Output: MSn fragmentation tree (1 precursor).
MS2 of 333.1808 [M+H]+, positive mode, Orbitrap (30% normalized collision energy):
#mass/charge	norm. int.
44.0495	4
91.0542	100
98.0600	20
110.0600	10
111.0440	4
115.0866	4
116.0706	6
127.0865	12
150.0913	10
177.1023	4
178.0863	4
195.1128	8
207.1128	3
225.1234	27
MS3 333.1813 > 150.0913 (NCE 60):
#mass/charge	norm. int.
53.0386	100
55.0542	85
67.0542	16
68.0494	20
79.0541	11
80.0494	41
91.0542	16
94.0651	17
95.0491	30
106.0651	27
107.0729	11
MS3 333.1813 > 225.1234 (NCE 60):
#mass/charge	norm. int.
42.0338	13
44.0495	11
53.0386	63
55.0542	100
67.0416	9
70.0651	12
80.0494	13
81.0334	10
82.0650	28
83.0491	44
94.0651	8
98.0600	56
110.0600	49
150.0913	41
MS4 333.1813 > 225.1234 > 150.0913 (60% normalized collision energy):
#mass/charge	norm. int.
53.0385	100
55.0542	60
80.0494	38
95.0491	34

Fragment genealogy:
C18H25N2O4+ -(C9H13NO3)-> C9H12NO+
C18H25N2O4+ -(C7H8O)-> C11H17N2O3+ -(C2H5NO2)-> C9H12NO+
FORMULA: C18H24N2O4
NAME: 2-{1-[4-(benzyloxy)oxane-4-carbonyl]azetidin-3-yl}acetamide
SMILES: NC(=O)CC1CN(C(=O)C2(OCc3ccccc3)CCOCC2)C1
